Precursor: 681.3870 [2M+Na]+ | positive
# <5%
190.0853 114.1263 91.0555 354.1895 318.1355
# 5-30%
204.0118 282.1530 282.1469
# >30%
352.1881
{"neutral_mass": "329.1991", "formula": "C20H27NO3", "smiles": "O=C(Cc1ccc2c(c1)CCCC2)NC1CC(O)C12CCOCC2", "instrument": "Bruker timsTOF Pro 2", "collision_energy": "60 eV", "ccs": "259.7"}
